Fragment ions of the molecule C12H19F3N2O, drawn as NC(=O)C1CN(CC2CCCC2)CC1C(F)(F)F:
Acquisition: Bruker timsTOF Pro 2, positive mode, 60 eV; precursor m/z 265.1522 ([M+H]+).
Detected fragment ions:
<mz>138.0535 109.0266 98.0405 89.0203 137.0215 91.0358 154.0483 152.0693 118.0473 136.0377 166.0481 116.0313 150.0534 112.0562 81.0707 150.1275</mz>
<int>100 75 66 55 50 19 16 13 10 9 9 8 5 5 4 4</int>
<ion>"C5H7F3N+" "C4H4F3+" "" "C4H3F2+" "C5H4F3O+" "C4H5F2+" "C5H7F3NO+" "C6H9F3N+" "C5H6F2N+" "C5H5F3N+" "C6H7F3NO+" "" "C6H7F3N+" "" "C6H9+" "C10H16N+"</ion>
